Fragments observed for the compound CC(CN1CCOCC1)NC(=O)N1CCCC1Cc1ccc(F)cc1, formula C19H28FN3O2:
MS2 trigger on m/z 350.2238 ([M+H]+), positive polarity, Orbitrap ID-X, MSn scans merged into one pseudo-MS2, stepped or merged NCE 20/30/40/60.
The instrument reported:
TALL (above 30% of base peak): 109.045 128.107 171.113 180.118 263.155
MEDIUM (5-30%): 41.039 56.013 56.049 57.013 58.065 70.065 83.029 84.081 113.071 115.054 135.060
SHORT (below 5%): 42.034 63.023 86.060 101.071
